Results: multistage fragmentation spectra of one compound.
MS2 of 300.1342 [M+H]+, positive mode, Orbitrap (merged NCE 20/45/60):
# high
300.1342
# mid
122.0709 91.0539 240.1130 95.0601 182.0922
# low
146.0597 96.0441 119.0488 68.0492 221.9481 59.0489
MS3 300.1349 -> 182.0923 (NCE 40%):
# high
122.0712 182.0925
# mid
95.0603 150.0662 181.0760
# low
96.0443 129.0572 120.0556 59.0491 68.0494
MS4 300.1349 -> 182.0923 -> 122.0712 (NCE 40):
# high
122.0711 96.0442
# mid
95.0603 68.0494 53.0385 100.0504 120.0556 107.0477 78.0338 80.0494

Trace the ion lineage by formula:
C16H18N3O3+ -(C8H6O)-> C8H12N3O2+ -(C2H4O2)-> C6H8N3+
Molecular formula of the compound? C16H17N3O3. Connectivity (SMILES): COC(=O)C1CCn2c(nnc2C2Cc3ccccc3O2)C1.
